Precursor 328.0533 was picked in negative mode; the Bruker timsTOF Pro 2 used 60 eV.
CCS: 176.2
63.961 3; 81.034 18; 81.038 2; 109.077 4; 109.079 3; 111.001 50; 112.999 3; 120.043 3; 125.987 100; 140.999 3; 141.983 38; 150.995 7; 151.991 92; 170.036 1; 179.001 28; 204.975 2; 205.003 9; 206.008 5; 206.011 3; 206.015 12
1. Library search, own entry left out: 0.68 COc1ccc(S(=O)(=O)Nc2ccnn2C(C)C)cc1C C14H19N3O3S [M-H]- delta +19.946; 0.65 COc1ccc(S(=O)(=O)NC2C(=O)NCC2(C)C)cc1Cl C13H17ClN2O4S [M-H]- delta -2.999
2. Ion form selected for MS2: [M-H]-
3. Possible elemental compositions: C6H15F4N5O2S2 (+0.8 ppm), C10H19NO7S2 (+0.9 ppm), C13H16ClN3O3S (+1.5 ppm); 82 CHNOPSFCl formulas within 10 ppm
4. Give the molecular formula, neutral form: C13H16ClN3O3S
5. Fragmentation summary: 111.001 C6H4Cl-, 109.077 C6H9N2-
6. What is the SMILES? COc1ccc(S(=O)(=O)Nc2ccn(C(C)C)n2)cc1Cl
